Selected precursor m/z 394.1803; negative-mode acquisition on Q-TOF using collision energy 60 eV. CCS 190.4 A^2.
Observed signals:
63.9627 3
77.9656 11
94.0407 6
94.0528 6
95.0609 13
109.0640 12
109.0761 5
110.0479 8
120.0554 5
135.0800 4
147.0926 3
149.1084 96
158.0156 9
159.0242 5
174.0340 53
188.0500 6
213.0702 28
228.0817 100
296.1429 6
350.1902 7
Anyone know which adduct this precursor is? [M-H]-. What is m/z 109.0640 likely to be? C7H9O-. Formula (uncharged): C19H29N3O4S. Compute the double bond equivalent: 7. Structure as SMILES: CCc1nc(S(=O)(=O)N2CC(C(=O)O)C(C3CCCC3)C2)cn1CC1CC1.
